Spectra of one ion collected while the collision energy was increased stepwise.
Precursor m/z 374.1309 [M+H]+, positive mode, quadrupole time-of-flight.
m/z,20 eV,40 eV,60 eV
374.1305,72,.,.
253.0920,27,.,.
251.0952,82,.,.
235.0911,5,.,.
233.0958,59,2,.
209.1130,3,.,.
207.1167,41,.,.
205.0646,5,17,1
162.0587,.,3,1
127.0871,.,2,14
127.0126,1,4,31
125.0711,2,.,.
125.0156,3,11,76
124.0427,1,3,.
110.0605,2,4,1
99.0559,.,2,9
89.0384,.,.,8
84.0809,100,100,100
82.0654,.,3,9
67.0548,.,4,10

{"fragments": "251.0952 C13H16ClN2O+; 233.0958 C9H17N2O3S+; 127.0871 C6H11N2O+; 125.0156 C7H6Cl+; 84.0809 C5H10N+", "formula": "C16H24ClN3O3S", "smiles": "C1CC(N(CC)S(C)(=O)=O)CCN1C(=O)NCc1ccccc1Cl", "name": "N-[(2-chlorophenyl)methyl]-4-(N-ethylmethanesulfonamido)piperidine-1-carboxamide"}
